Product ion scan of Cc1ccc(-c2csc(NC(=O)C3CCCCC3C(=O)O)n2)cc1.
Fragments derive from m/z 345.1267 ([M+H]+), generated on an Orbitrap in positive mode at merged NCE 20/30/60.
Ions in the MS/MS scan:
79.054;3%,
81.070;52%,
105.070;3%,
109.065;7%,
127.075;3%,
132.081;3%,
134.018;4%,
149.042;17%,
155.070;5%,
164.053;6%,
191.064;100%,
217.043;33%,
327.116;60%,
345.126;74%
